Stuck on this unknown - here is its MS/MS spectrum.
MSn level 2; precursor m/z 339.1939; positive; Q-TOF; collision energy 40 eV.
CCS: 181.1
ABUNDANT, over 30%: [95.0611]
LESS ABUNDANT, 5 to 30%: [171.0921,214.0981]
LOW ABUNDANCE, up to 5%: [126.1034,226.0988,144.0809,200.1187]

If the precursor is [M+H]+, then M = 339.1939 - 1.0073 = 338.1866 Da.
Entry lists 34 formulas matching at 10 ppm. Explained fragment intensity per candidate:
C15H23FN6O2 -0.1 ppm, 93%
C10H24ClFN10 +2.4 ppm, 99%
C18H22N6O +3.3 ppm, 100%
C10H26N8O3S +5.2 ppm, 99%
C18H22N6O accounts for the largest share of fragment intensity and is selected (+3.3 ppm, RDBE 11).
My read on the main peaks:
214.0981 C12H12N3O+, loss of C6H11N3
171.0921 C11H11N2+, loss of C7H12N4O
95.0611 C5H7N2+, loss of C13H16N4O
Proposed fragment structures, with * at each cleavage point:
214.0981 *C(=O)NCCc1ccn(-c2ccccc2)n1
171.0921 *CCc1ccn(-c2ccccc2)n1
95.0611 *Cc1cnn(C)c1
The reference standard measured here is 3-methyl-3-[(1-methyl-1H-pyrazol-4-yl)methyl]-1-[2-(1-phenyl-1H-pyrazol-3-yl)ethyl]urea, C18H22N6O, Cn1cc(CN(C)C(=O)NCCc2ccn(-c3ccccc3)n2)cn1.
